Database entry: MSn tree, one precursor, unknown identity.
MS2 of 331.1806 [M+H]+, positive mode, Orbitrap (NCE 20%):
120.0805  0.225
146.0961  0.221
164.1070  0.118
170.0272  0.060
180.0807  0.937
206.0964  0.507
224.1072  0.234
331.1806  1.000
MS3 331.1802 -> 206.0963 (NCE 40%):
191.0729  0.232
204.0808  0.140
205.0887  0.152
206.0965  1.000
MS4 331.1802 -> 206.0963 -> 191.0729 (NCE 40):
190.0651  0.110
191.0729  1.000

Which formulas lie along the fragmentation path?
C22H23N2O+ -(C7H11NO)-> C15H12N+ -(CH3)-> C14H9N+
Q: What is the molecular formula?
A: C22H22N2O
Q: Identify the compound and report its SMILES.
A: c1cc(NCC(O)Cn2c3ccccc3c3ccccc32)ccc1C
